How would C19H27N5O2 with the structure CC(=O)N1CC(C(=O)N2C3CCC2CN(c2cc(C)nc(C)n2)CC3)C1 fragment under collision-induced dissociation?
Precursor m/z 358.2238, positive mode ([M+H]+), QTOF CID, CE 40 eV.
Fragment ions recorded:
INTENSE, > 30 %: 287.1874 [C16H23N4O+]. MODERATE, 5–30 %: 233.1773 [C13H21N4+] 358.2248 [C19H28N5O2+]. FAINT, ≤ 5 %: 110.0969 [C7H12N+] 136.0803 164.1127 216.1503 [C13H18N3+] 259.1562 [C14H19N4O+].
